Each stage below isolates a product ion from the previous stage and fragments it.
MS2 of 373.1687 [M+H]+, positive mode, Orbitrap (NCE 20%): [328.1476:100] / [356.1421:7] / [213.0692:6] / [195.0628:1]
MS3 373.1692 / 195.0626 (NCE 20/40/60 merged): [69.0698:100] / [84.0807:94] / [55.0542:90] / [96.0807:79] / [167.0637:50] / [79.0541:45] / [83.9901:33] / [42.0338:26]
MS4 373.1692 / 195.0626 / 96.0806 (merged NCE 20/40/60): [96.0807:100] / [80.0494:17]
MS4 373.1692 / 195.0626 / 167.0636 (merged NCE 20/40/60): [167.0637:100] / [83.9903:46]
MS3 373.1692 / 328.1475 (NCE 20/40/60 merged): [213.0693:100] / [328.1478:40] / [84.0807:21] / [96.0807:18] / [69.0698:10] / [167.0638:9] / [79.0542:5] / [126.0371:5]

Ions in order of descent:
C19H25N4O2S+, minus CH3NO gives C18H22N3OS+
Give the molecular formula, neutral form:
C19H24N4O2S
2D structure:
CC(c1ccccc1)C(NC(=O)c1csc(N2CCCCC2)n1)C(N)=O
